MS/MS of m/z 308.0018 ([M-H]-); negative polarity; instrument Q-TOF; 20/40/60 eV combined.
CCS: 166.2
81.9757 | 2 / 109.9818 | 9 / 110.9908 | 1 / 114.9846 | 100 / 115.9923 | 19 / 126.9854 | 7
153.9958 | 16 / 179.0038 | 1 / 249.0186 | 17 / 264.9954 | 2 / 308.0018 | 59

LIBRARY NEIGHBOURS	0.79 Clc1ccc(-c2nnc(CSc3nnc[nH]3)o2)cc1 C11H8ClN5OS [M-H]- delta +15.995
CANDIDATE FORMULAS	C11H8ClN5O2S (+1.1 ppm), C10H10Cl2F5N (-6.4 ppm), C12H6F2N3O3P (-7.8 ppm), C7H14Cl2FN3O3S (-8.5 ppm); 69 CHNOPSFCl formulas within 10 ppm
FORMULA	C11H8ClN5O2S
SMILES	c1c(Cl)cccc1-c1nnc(CSc2nnc(O)[nH]2)o1
